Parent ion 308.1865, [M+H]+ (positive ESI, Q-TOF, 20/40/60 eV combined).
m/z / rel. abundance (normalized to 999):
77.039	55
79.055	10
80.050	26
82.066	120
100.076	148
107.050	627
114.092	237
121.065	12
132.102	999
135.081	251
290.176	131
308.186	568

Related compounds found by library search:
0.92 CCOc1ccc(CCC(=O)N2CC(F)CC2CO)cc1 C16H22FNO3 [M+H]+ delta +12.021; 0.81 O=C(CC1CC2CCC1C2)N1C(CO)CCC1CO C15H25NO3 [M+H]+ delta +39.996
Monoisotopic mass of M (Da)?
307.1784
Predicted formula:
C17H25NO4
Major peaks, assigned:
135.081 C9H11O+, 132.102 C6H14NO2+, 114.092 C6H12NO+, 107.050 C7H7O+, 100.076 C5H10NO+
Any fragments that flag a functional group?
107.050 = hydroxybenzyl, 77.039 = phenyl
Detected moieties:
amide; alcohol; methoxy; benzene ring; pyrrolidine
Resolved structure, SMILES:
CCOc1ccc(CCC(=O)N2CC(OC)CC2CO)cc1
Putative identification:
3-(4-ethoxyphenyl)-1-[(2S,4S)-2-(hydroxymethyl)-4-methoxypyrrolidin-1-yl]propan-1-one
